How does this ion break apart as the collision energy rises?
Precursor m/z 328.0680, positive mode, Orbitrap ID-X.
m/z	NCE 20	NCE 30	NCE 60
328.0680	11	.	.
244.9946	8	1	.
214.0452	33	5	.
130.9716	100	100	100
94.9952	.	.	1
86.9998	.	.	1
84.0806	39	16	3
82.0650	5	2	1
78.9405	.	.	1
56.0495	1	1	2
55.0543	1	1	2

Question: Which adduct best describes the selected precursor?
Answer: [M+H]+
Question: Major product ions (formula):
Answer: 214.0452 C10H13ClNS+; 130.9716 C5H4ClS+; 84.0806 C5H10N+
Question: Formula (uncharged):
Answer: C14H15ClFN3OS
Question: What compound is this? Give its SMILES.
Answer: c1cc(Cl)sc1CN1CCC(Oc2ncc(F)cn2)CC1
